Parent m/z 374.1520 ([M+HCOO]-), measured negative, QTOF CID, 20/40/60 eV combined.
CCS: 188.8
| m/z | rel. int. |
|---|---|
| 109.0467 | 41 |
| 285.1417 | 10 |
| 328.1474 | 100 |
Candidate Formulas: C18H20FN3O2 (-0.5 ppm), C15H24ClF4N (+1.4 ppm), C17H25ClFNO2 (-6.0 ppm); 40 CHNOPSFCl formulas within 10 ppm
Formula: C18H20FN3O2
Neutral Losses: CH2O2 (formic acid from the adduct) to 328.1474
Rdbe: 10
Groups: amide; secondary amine; benzene ring; aryl fluoride
Smiles: NC(=O)C(NCCNC(=O)Cc1cccc(F)c1)c1ccccc1
